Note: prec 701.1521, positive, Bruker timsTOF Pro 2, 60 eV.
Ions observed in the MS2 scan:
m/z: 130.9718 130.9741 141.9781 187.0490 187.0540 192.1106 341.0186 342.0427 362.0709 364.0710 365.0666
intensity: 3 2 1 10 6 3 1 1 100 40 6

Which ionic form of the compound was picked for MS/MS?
[2M+Na]+
From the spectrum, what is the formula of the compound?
C15H18ClN3O2S
Count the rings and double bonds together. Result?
8
What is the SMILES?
CCN(Cc1ccc(Cl)s1)C(=O)Cc1c(C)nc(C)[nH]c1=O
